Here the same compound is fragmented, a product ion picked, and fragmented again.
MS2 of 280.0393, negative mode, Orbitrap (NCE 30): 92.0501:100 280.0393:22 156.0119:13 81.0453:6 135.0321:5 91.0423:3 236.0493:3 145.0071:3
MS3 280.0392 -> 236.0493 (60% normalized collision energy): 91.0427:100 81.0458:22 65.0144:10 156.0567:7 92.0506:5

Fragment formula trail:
C11H10N3O4S- -(CO2)-> C10H10N3O2S-
- Which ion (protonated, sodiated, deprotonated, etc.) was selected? [M-H]-
- Candidate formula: C11H11N3O4S
- What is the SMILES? Cn1ccc(S(=O)(=O)Nc2cccc(C(=O)O)c2)n1
